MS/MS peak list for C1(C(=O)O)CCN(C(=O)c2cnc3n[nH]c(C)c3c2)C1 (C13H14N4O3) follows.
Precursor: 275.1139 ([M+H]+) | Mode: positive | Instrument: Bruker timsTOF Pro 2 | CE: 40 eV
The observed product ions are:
+++ (>30%): 132.0564 [C7H6N3+]; 160.0520 [C8H6N3O+]; 162.0668 [C8H8N3O+]
++ (5-30%): 105.0455; 134.0720 [C7H8N3+]
+ (<5%): 77.0394; 78.0344 [C5H4N+]; 93.0453; 106.0658; 107.0611; 150.0669; 275.1143 [C13H15N4O3+]
Collision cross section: 164.9
